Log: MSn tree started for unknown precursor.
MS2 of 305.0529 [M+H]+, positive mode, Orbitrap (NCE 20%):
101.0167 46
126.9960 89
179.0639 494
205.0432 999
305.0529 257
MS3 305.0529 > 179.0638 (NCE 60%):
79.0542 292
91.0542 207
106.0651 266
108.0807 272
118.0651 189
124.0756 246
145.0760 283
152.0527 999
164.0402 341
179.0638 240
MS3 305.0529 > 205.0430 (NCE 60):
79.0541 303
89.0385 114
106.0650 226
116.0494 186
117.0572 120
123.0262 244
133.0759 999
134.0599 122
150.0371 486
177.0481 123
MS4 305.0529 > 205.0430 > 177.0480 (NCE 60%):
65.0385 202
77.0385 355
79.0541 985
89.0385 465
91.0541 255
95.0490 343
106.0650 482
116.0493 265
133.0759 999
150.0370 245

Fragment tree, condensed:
C13H13N4OS2+ -(C4H2N2OS)-> C9H11N2S+
C13H13N4OS2+ -(C3H4N2S)-> C10H9N2OS+ -(CO)-> C9H9N2S+
Elemental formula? C13H12N4OS2
In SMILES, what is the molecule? Cc1cc(C)c2c(N)c(C(=O)Nc3nccs3)sc2n1
